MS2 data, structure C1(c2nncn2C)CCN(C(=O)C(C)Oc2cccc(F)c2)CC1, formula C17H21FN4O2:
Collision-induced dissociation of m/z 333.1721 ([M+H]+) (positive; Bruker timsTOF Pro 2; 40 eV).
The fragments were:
strong (>30%): 110.072 167.130
medium (5-30%): 82.065 96.082 109.045 111.061 139.056 150.103 165.115 221.140
weak (<5%): 84.056 97.064 124.088 149.040 193.146 232.113
